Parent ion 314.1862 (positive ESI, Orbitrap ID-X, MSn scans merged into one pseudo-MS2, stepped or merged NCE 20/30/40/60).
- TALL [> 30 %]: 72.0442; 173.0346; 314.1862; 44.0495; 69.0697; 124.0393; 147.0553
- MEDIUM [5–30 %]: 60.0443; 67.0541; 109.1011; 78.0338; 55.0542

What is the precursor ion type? [M+H]+. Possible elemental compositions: C18H23N3O2 (-0.3 ppm), C13H24ClN7 (+2.4 ppm), C13H26F3N3S (-3.3 ppm), C12H29Cl2N5 (-3.4 ppm), C11H20FN9O (+4.6 ppm); 13 CHNOPSFCl formulas within 5 ppm. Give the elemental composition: C18H23N3O2. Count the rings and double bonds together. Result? 9. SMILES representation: CN(CCC1CCCCC1)C(=O)c1cc(-c2cccnc2)on1.
